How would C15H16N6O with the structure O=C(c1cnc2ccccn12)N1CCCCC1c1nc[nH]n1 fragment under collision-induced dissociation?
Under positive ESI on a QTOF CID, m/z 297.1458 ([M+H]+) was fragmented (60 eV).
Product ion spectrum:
mzs = [145.0399,90.0342,117.0450,119.0608,108.0562,78.0343,136.0872,120.0573,134.0715,92.0500,82.0406,96.0561,121.0633,122.0711,109.0764,81.0451,70.0404,80.0502]
intensities = [100,73,72,23,23,15,14,12,10,9,8,8,7,4,4,3,3,3]
ion = ["C8H5N2O+","C6H4N+","C7H5N2+","C7H7N2+","C5H6N3+","C5H4N+","C7H10N3+","C6H6N3+","C7H8N3+","C6H6N+","C3H4N3+","C4H6N3+","","C6H8N3+","C6H9N2+","C4H5N2+","C2H4N3+","C5H6N+"]
